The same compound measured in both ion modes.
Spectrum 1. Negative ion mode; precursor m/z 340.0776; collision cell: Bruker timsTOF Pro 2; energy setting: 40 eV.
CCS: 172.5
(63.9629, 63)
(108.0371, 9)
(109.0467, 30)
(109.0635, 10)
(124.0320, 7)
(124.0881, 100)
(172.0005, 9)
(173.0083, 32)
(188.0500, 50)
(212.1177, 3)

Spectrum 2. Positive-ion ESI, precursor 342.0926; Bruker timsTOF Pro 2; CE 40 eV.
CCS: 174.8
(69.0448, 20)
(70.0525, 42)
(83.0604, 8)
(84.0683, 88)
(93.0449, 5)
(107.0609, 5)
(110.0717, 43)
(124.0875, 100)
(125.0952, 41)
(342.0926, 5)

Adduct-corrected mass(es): 341.0849 from 340.0776 as [M-H]-, 341.0853 from 342.0926 as [M+H]+.
1. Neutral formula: C14H16FN3O4S
2. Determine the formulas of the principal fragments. from the [M+H]+ precursor, 110.0717 C5H8N3+; 93.0449 C5H5N2+; 83.0604 C4H7N2+
3. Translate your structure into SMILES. CCc1nn(C)cc1NS(=O)(=O)c1cc(F)c(C)c(C(=O)O)c1
4. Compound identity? 5-[(3-ethyl-1-methyl-1H-pyrazol-4-yl)sulfamoyl]-3-fluoro-2-methylbenzoic acid
